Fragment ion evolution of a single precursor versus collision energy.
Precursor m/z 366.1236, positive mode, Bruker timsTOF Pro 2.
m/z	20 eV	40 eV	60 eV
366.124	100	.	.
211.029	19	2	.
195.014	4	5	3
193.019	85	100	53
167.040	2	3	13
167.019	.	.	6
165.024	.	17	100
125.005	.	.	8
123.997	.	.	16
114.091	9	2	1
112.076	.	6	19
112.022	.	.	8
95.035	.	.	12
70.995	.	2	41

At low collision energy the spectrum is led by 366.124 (C15H20N5O4S+); at high energy, 165.024 (C6H5N4S+) takes over.
- Precursor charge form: [M+H]+
- Formula: C15H19N5O4S
- Common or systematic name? 3-{1-[4-methyl-2-(4H-1,2,4-triazol-3-yl)-1,3-thiazol-5-yl]-N-[(oxolan-2-yl)methyl]formamido}propanoic acid
- What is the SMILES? Cc1nc(-c2nnc[nH]2)sc1C(=O)N(CCC(=O)O)CC1CCCO1
